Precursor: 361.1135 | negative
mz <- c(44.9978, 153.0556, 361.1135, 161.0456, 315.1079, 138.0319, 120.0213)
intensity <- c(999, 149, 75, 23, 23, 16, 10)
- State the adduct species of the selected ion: [M+HCOO]-
- Chemical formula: C14H20O8
- Class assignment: Organic oxygen compounds > Organooxygen compounds > Carbohydrates and carbohydrate conjugates
- Please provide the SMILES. COc1cc(CO)ccc1OC1OC(CO)C(O)C(O)C1O
- Name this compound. vanilloloside
- Instrument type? Orbitrap ID-X
- CE: NCE 15/20/60 merged
